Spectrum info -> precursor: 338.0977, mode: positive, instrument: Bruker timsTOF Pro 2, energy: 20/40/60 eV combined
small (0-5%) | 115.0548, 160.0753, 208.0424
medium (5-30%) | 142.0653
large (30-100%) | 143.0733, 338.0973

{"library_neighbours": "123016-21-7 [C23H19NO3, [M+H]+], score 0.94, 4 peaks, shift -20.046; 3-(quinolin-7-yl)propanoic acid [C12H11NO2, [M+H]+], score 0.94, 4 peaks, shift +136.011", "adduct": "[M+H]+", "neutral_mass": "337.0896", "formula": "C15H16FN3O3S", "precursor_ion": "C15H17FN3O3S+", "fragments": "208.0424 C10H10NO2S+; 143.0733 C10H9N+; 142.0653 C10H8N+", "smiles": "Cc1ccc(S(=O)(=O)N2CC(F)CC2C(N)=O)c2cccnc12"}
